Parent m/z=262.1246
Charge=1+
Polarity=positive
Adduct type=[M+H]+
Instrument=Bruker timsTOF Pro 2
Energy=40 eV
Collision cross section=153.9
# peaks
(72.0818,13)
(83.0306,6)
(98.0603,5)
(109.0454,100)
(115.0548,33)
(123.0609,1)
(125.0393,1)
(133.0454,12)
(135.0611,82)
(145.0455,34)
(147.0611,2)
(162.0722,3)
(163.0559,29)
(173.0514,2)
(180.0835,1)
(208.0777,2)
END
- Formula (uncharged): C15H16FNO2
- Give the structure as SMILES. C=C(C)CN1C(=O)CC(Cc2ccc(F)cc2)C1=O
